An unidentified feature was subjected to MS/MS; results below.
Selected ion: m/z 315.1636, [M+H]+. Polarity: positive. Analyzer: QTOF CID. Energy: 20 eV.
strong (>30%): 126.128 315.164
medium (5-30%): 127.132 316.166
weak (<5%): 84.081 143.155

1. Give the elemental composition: C16H24ClFN2O
2. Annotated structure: CC(C)N1CCC(NC(CO)c2ccc(Cl)c(F)c2)CC1
